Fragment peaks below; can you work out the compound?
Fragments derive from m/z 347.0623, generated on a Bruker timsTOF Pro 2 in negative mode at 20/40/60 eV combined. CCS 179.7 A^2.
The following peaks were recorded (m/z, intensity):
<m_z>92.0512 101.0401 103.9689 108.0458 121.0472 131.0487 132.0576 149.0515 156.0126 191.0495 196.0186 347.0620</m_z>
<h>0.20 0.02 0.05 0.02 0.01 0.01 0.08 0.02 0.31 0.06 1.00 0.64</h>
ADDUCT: [M-H]-
FORMULA: C15H13FN4O3S
GROUPS: aniline nitrogen, sulfonamide, benzene ring, pyridine, aryl fluoride
SMILES: Cc1ccc(S(=O)(=O)Nc2nnc(-c3cc(F)ccc3C)o2)cn1
